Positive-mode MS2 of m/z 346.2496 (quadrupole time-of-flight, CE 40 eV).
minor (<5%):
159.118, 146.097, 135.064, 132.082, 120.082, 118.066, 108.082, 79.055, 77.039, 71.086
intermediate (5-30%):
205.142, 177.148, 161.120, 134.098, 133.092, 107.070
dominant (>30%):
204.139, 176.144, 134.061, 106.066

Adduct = [M+H]+
Neutral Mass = 345.2416
Formula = C20H31N3O2
Precursor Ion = C20H32N3O2+
Smiles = O=C(c1cccc(NC(C)C(C)C)c1C)N1CCCC(NC(C)=O)C1
